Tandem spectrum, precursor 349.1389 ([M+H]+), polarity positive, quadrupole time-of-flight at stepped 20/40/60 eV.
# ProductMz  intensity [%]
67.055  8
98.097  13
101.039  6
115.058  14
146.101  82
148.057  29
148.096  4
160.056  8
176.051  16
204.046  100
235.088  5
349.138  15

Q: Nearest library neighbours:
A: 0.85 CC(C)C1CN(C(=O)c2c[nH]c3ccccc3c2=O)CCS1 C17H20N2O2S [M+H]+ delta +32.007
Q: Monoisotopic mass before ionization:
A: 348.1308
Q: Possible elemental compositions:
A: C17H20N2O6 (-1.5 ppm), C18H21FN2O2S (+2.4 ppm), C10H25N2O9P (+5.3 ppm), C15H25O7P (-6.2 ppm), C16H20F4N2S (+9.5 ppm); 83 CHNOPSFCl formulas within 10 ppm
Q: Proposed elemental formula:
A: C18H21FN2O2S
Q: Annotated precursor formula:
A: C18H22FN2O2S+
Q: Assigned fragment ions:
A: 204.046 C11H7FNO2+; 176.051 C10H7FNO+; 160.056 C10H7FN+; 148.057 C9H7FN+; 146.101 C7H16NS+; 115.058 C6H11S+; 98.097 C6H12N+; 67.055 C5H7+
Q: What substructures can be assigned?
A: amide; thioether; benzene ring; pyridine; aryl fluoride
Q: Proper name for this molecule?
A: 6-fluoro-N,8-dimethyl-N-[2-(methylsulfanyl)cyclopentyl]-4-oxo-1,4-dihydroquinoline-3-carboxamide
Q: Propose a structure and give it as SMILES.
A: CSC1CCCC1N(C)C(=O)c1c[nH]c2c(C)cc(F)cc2c1=O
